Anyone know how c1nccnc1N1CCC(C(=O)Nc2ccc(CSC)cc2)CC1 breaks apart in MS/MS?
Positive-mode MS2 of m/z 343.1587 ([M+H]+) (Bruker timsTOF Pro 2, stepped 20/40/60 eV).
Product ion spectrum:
+++ >30% | 190.0986
++ 5-30% | 106.0657,108.0565,134.0720,162.1029,295.1562,343.1597
+ <5% | 122.0721,172.0882
CCS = 172.2
